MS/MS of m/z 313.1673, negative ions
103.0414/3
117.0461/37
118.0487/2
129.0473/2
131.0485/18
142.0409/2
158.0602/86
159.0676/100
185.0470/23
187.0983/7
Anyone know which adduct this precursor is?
[M-H]-
What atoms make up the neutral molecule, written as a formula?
C17H22N4O2
Does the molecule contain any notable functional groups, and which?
amide; benzene ring
Can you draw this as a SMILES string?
CCn1cnnc1-c1cccc(NC(=O)CCC2CCCO2)c1
Instrument:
Bruker timsTOF Pro 2
Energy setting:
60 eV
Collision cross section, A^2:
180.9
